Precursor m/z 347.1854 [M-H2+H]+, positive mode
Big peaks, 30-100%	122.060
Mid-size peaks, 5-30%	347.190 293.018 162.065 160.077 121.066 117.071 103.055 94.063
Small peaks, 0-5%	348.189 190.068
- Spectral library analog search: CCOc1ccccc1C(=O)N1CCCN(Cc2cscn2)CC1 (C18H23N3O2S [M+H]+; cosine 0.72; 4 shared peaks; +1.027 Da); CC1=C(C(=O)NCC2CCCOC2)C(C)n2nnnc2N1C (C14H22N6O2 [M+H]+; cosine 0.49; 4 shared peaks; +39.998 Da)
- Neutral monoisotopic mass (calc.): 348.1950
- Possible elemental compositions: C21H24N4O (-3.6 ppm), C14H26F2N6S (+8.6 ppm), C17H32O5S (-9.4 ppm), C13H28ClF3N4O (+9.8 ppm); 35 CHNOPSFCl formulas within 10 ppm
- Formula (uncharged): C21H24N4O
- Precursor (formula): C21H23N4O+
- For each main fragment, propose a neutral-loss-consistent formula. 160.077 C10H10NO+, 122.060 C7H8NO+, 103.055 C8H7+
- Common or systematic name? 1,2-dimethyl-5-[1-(2-phenylethyl)-1H,4H,5H,6H,7H-imidazo[4,5-c]pyridine-5-carbonyl]-1H-pyrrole
- Elucidated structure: Cc1ccc(C(=O)N2CCc3c(ncn3CCc3ccccc3)C2)n1C
- Instrument: Bruker timsTOF Pro 2
- Which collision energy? stepped 20/40/60 eV
